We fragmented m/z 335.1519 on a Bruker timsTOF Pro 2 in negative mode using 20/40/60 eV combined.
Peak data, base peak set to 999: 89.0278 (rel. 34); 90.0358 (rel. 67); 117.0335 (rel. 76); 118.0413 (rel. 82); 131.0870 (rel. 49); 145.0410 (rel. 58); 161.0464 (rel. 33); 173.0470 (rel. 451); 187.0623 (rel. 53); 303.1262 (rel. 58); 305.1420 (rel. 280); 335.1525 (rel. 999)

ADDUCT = [M-H]-
NEUTRAL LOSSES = CH2O (formaldehyde) to 305.1420
FORMULA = C19H20N4O2
SMILES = O=C(c1ccc2[nH]nnc2c1)N1CCCC(CO)(c2ccccc2)C1
